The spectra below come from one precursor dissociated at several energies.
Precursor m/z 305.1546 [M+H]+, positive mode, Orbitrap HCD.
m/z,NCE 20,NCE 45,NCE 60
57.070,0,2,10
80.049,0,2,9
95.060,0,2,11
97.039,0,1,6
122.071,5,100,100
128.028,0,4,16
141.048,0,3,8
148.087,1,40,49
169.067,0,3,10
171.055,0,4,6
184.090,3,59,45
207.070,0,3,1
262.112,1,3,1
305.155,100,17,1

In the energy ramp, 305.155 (C14H21N6S+) starts as the base peak and 122.071 (C6H8N3+) ends as it.
MolecularFormula: C14H20N6S. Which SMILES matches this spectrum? CC(C)(C)c1nnc(N2CCN(c3ncccn3)CC2)s1.
